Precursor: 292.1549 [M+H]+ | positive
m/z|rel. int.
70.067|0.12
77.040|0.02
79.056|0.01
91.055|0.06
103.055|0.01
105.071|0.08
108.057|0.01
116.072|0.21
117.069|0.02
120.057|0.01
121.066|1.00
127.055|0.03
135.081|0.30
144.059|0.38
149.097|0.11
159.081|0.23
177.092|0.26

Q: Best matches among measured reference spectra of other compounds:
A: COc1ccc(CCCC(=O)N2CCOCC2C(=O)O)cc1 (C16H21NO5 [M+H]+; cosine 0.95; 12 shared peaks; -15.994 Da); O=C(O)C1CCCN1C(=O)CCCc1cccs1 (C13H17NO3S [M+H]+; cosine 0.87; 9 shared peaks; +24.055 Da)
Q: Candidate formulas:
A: C9H21N7O2S (-0.4 ppm), C16H21NO4 (+1.9 ppm), C9H18F5N5 (-2.1 ppm), C16H22ClN3 (-8.9 ppm); 17 CHNOPSFCl formulas within 10 ppm
Q: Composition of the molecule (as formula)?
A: C16H21NO4
Q: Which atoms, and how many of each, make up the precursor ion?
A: C16H22NO4+
Q: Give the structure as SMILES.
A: COc1ccc(CCCC(=O)N2CCCC2C(=O)O)cc1
Q: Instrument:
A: Bruker timsTOF Pro 2
Q: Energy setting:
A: 40 eV
Q: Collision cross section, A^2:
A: 161.8
